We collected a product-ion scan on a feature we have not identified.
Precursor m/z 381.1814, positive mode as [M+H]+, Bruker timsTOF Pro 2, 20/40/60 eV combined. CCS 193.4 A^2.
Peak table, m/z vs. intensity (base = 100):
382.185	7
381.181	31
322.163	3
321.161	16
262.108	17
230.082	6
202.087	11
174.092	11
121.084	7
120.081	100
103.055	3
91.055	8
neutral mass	380.1736
precursor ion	C22H25N2O4+
fragments	321.161 C20H21N2O2+; 262.108 C14H16NO4+; 202.087 C12H12NO2+; 174.092 C11H12NO+; 120.081 C8H10N+
diagnostic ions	120.081 = phenylalanine immonium, 91.055 = benzyl/tropylium
formula	C22H24N2O4
rdbe	12
groups	ester; amide; lactam; methoxy; benzene ring
name	methyl 2-{[1-(4-methylphenyl)-5-oxopyrrolidin-3-yl]formamido}-3-phenylpropanoate
smiles	COC(=O)C(Cc1ccccc1)NC(=O)C1CC(=O)N(c2ccc(C)cc2)C1
